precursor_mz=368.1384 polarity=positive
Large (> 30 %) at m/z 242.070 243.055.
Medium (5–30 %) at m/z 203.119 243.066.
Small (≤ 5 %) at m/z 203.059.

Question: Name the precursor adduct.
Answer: [M+Na]+
Question: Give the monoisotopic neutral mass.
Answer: 345.1489
Question: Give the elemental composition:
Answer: C18H20FN3O3
Question: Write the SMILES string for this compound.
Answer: Cn1nc(C(=O)NC2(C(=O)O)CCCCC2)cc1-c1ccc(F)cc1
Question: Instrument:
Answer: Bruker timsTOF Pro 2
Question: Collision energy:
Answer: 40 eV
Question: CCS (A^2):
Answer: 198.6
